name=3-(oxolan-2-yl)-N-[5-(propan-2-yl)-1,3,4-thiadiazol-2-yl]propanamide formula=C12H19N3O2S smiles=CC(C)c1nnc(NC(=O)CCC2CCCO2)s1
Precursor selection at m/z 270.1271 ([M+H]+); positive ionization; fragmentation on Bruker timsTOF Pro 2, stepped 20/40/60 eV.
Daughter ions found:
75.002(5)
79.055(4) = C6H7+
81.071(9) = C6H9+
85.029(17) = C4H5O2+
102.038(3)
109.065(3) = C7H9O+
127.033(3) = C5H7N2S+
127.076(66) = C7H11O2+
128.028(2) = C4H6N3S+
129.036(4)
144.060(100) = C5H10N3S+
170.039(2) = C6H8N3OS+
270.128(27) = C12H20N3O2S+
